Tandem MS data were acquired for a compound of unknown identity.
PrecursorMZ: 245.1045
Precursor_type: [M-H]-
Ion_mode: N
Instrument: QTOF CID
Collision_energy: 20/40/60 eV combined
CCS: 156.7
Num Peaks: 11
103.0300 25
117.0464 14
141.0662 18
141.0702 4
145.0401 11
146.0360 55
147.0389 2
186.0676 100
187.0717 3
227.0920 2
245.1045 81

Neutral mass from [M-H]-: 245.1045 + 1.0073 = 246.1118 Da.
Entry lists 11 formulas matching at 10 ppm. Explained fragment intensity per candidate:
C12H14N4O2 +0.4 ppm, 98%
C7H15ClN8 +3.9 ppm, 74%
C9H15FN4O3 -4.2 ppm, 59%
C10H19N2O3P -6.3 ppm, 76%
C11H19ClN2O2 -7.0 ppm, 74%
The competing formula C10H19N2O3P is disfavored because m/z 227.0920, explained by C12H14N4O2 as C12H11N4O-, is not a subformula ion of it.
Fragment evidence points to C12H14N4O2; deviation +0.4 ppm, 8 rings plus double bonds.
Main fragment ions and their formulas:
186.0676 C10H8N3O-, loss of C2H5NO
146.0360 C7H4N3O-, loss of C5H9NO
141.0662 C6H9N2O2-, loss of C6H4N2
103.0300 C6H3N2-, loss of C6H10N2O2
Fragment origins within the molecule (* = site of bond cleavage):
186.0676 *C(C)(C)NC(=O)c1ccc(C#N)cn1
146.0360 *NC(=O)c1ccc(C#N)cn1
141.0662 *C(=O)NC(C)(C)CC(N)=O
103.0300 *c1ccc(C#N)cn1
Pretty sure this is CC(C)(CC(N)=O)NC(=O)c1ccc(C#N)cn1 - formula checks out as C12H14N4O2.
